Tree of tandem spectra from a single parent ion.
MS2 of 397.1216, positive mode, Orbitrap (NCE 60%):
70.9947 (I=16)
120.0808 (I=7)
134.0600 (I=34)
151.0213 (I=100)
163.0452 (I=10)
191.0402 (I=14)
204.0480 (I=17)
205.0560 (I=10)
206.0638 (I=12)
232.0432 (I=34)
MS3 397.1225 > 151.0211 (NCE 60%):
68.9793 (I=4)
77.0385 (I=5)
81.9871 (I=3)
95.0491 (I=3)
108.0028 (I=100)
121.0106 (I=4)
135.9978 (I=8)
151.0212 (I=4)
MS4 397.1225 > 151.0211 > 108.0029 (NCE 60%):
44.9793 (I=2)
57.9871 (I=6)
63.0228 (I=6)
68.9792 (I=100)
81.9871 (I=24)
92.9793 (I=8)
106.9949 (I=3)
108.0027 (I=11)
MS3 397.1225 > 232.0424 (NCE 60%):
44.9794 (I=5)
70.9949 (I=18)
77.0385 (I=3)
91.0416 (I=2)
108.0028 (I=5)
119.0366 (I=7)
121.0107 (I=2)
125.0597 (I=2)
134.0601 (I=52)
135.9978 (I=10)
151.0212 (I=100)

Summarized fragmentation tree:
C21H21N2O4S+ -(C9H11NO2)-> C12H10NO2S+
adduct: [M+H]+
formula: C21H20N2O4S
class: Organic acids and derivatives > Carboxylic acids and derivatives > Amino acids, peptides, and analogues
smiles: COc1cccc(-c2nc(C)c(C(=O)NC(Cc3ccccc3)C(=O)O)s2)c1
name: EiM08-12838
